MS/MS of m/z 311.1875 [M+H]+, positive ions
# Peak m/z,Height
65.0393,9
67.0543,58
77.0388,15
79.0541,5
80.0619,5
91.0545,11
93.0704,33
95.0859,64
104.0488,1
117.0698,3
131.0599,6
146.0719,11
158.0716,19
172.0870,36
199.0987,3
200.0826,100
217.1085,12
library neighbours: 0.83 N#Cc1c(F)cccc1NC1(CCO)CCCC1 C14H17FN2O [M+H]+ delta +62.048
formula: C18H22N4O
fragments: 200.0826 C11H10N3O+; 172.0870 C10H10N3+; 95.0859 C7H11+; 93.0704 C7H9+; 67.0543 C5H7+
diagnostic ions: 77.0388 = phenyl
smiles: O=C(CCc1nncn1-c1ccccc1)NC(C1CC1)C1CC1
instrument: Bruker timsTOF Pro 2
collision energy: 40 eV
ccs: 181.4
